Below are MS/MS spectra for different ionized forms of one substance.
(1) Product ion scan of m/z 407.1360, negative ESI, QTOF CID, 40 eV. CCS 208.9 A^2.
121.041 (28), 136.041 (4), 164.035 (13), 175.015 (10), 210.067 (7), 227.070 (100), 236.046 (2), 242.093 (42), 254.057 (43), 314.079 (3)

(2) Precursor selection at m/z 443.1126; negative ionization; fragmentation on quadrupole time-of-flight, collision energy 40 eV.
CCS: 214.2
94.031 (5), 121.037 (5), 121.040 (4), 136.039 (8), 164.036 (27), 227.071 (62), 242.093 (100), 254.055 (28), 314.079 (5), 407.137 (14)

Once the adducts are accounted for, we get 408.1433 from 407.1360 as [M-H]-; 408.1432 from 443.1126 as [M+Cl]-.
What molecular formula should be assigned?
C21H20N4O5
Formula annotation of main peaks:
from the [M-H]- precursor, 254.057 C13H8N3O3-; 242.093 C13H12N3O2-; 210.067 C12H8N3O-; 164.035 C8H6NO3-; 121.041 C6H5N2O-
Annotated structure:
COc1cc(NC(=O)C(C)NC(=O)c2ccoc2)ccc1NC(=O)c1cccnc1
